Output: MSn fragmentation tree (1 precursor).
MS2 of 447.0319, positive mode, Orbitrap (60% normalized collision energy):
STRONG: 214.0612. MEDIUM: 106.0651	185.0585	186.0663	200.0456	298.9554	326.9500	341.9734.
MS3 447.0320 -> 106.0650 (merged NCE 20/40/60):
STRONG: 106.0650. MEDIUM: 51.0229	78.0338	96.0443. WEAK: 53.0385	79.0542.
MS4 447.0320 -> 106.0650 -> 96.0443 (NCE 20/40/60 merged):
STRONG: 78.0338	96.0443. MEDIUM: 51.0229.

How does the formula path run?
C18H16IN4O2+ -(C11H8IN3O2)-> C7H8N+
{"adduct": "[M+H]+", "formula": "C18H15IN4O2", "smiles": "C(C)(c1ccccn1)n1c(=O)[nH]c2cnc3cc(I)c(OC)cc3c21"}
